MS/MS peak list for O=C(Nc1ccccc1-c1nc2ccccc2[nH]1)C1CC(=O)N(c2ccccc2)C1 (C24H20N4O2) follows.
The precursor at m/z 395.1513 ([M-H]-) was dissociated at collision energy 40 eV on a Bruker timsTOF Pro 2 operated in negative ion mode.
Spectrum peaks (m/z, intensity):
LOW [<5%] | 218.0722 [C14H8N3-] 256.0871 [C17H10N3-]
MID [5-30%] | 246.1039 [C16H12N3-] 258.1046 [C17H12N3-]
HIGH [>30%] | 208.0884 [C13H10N3-]
CCS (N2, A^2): 198.0
